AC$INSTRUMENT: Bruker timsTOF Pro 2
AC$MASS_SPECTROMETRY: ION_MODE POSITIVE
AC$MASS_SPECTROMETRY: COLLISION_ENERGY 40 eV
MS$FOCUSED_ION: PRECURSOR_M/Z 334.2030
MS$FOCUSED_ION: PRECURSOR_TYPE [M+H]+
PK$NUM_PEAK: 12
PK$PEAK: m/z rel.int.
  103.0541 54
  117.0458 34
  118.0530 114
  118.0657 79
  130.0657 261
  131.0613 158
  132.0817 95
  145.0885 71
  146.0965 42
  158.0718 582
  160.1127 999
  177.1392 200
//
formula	C20H23N5
smiles	CN1CC(CNCc2c[nH]nc2-c2cccnc2)Cc2ccccc21
